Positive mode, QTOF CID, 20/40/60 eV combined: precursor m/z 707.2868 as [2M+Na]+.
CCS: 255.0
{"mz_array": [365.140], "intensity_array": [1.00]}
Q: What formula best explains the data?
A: C18H19FN4O2
